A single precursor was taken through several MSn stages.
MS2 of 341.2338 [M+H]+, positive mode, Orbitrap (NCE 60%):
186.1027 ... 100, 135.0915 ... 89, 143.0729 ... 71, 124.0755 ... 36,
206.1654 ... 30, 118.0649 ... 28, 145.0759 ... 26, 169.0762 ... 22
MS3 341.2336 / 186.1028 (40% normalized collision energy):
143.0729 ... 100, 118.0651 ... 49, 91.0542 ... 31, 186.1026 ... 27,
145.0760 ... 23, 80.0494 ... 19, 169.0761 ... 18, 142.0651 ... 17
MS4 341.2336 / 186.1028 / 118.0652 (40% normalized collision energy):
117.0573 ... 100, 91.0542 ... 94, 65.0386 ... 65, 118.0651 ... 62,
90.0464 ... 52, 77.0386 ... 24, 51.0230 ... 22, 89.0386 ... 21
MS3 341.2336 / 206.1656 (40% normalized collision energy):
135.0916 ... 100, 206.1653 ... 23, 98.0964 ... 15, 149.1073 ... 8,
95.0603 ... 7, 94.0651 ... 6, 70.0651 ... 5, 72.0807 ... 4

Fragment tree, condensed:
C20H29N4O+, minus C9H17NO gives C11H12N3+, minus C3H4N2 gives C8H8N+
- Elemental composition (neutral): C20H28N4O
- Inferred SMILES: Cc1cc(C)n(-c2ccc(CNC3CCCC34CCOCC4)cn2)n1
